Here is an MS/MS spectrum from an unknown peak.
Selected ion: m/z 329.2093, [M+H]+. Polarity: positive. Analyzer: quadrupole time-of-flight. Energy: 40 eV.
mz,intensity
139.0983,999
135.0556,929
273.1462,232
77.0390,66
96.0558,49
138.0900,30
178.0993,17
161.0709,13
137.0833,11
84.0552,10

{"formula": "C17H24N6O", "name": "1-tert-butyl-3-cyclopropyl-5-{3-methyl-5H,6H,7H,8H-[1,2,4]triazolo[4,3-a]pyrazine-7-carbonyl}-1H-pyrazole", "smiles": "Cc1nnc2n1CCN(C(=O)c1cc(C3CC3)nn1C(C)(C)C)C2"}
